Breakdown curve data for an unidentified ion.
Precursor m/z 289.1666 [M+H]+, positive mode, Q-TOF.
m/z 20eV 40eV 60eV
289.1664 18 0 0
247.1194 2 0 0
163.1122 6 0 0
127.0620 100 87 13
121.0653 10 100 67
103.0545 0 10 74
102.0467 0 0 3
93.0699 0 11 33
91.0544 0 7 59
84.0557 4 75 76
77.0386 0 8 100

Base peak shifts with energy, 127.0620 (C4H7N4O+) first, then 77.0386 (C6H5+) at the top of the ramp.
Question: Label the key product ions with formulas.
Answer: 127.0620 C4H7N4O+; 121.0653 C8H9O+; 103.0545 C8H7+; 93.0699 C7H9+; 91.0544 C7H7+; 84.0557 C3H6N3+; 77.0386 C6H5+
Question: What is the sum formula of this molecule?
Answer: C15H20N4O2
Question: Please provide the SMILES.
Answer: CC(C)Oc1ccc(C(C)NC(=O)c2cnnn2C)cc1
